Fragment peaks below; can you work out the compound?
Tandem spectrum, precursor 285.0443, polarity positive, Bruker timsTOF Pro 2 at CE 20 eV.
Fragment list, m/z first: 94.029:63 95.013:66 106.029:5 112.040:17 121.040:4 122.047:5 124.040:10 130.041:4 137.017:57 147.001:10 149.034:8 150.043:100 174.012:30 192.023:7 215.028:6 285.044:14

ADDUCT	[M+H]+
FORMULA	C13H8N4O2S
SMILES	n1oc(-c2ccco2)nc1CSc1ccc(C#N)cn1
